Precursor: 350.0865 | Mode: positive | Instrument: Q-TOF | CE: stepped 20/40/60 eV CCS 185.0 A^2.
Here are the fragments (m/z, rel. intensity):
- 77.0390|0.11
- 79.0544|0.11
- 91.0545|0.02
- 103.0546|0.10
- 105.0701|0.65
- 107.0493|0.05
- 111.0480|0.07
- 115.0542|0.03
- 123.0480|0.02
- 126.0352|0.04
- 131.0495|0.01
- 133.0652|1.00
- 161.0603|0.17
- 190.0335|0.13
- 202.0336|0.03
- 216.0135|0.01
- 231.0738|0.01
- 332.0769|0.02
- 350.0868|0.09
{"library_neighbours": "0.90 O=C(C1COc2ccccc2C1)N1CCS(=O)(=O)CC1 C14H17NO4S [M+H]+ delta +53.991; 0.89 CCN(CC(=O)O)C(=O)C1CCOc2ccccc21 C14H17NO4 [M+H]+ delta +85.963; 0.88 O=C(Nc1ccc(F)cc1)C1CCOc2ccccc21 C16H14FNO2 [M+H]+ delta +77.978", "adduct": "[M+H]+", "candidate_formulas": "C10H16N5O7P (+1.4 ppm), C11H15F4NO7 (+2.2 ppm), C17H16FNO4S (+2.3 ppm), C17H11N5O4 (-5.4 ppm), C10H17ClN7O3P (-7.7 ppm); 99 CHNOPSFCl formulas within 10 ppm", "formula": "C17H16FNO4S", "precursor_ion": "C17H17FNO4S+", "smiles": "CS(=O)(=O)c1ccc(NC(=O)C2COc3ccccc3C2)cc1F", "name": "N-(3-fluoro-4-methanesulfonylphenyl)-3,4-dihydro-2H-1-benzopyran-3-carboxamide"}
